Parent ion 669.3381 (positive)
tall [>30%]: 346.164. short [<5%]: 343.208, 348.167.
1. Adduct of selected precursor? [2M+Na]+
2. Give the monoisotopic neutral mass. 323.1746
3. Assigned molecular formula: C18H21N5O
4. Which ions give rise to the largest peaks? 346.164 C18H21N5NaO+
5. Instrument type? Bruker timsTOF Pro 2
6. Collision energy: stepped 20/40/60 eV
7. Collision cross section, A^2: 255.7
